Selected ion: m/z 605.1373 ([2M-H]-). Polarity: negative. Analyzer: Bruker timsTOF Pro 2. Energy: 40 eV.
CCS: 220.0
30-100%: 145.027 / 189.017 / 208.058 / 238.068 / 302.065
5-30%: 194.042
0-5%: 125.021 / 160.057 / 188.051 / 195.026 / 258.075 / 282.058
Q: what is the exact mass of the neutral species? 303.0718. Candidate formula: C13H12F3NO4. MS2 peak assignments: 302.065 C13H11F3NO4-; 238.068 C12H10F2NO2-; 208.058 C11H8F2NO-; 194.042 C10H6F2NO-; 145.027 C7H4F3-. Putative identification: 4-[4-(difluoromethyl)-2-fluorobenzoyl]morpholine-3-carboxylic acid. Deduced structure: O=C(O)C1COCCN1C(=O)c1ccc(C(F)F)cc1F.
